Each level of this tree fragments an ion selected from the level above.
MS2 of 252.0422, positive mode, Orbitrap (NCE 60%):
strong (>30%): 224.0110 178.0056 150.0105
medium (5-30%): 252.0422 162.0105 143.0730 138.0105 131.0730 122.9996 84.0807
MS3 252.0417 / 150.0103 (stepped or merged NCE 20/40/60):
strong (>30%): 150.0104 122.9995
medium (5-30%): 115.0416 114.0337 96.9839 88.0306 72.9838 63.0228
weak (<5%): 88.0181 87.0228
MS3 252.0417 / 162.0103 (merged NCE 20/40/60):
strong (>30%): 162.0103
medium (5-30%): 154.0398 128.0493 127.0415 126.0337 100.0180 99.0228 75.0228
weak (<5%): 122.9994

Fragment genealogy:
C12H11ClNO3+, minus C4H6O3 gives C8H5ClN+
C12H11ClNO3+, minus C3H6O3 gives C9H5ClN+
Question: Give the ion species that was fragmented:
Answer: [M+H]+
Question: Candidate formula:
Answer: C12H10ClNO3
Question: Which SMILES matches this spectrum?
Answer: CCn1cc(C(=O)O)c(=O)c2cc(Cl)ccc21
